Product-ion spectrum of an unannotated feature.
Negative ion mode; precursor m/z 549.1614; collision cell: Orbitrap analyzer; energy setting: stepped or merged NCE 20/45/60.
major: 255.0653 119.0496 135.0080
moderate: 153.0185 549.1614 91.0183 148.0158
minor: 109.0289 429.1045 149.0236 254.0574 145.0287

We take [M-H]-, so the intact neutral weighs 549.1614 + 1.0073 = 550.1687 Da.
Entry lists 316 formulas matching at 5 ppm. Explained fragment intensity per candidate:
C22H26F4N4O8 0.0 ppm, 99%
C26H30O13 +0.1 ppm, 99%
C29H33Cl2FO5 -0.4 ppm, 99%
Fragment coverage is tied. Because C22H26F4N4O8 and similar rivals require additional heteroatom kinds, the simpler C26H30O13 is chosen (+0.1 ppm; RDBE 12).
Can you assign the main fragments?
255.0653 C15H11O4-, loss of C11H18O9
153.0185 C7H5O4-, loss of C19H24O9
148.0158 C8H4O3-, loss of C18H25O10
135.0080 C7H3O3-, loss of C19H26O10
119.0496 C8H7O-, loss of C18H22O12
109.0289 C6H5O2-, loss of C20H24O11
91.0183 C6H3O-, loss of C20H26O12
Substructure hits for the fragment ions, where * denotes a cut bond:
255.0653 *Oc1ccc(C(=O)C=Cc2ccc(O)cc2)c(O)c1
135.0080 *Oc1ccc(C(*)=O)c(O)c1
119.0496 *C=Cc1ccc(O)cc1
109.0289 *Oc1ccc(*)c(O)c1
Name: Licraside; Formula: C26H30O13; SMILES: O=C(C=Cc1ccc(O)cc1)c1ccc(OC2OC(CO)C(O)C(O)C2OC2OCC(O)(CO)C2O)cc1O
Biosynthetic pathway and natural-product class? Shikimates and Phenylpropanoids / Flavonoids / Chalcones
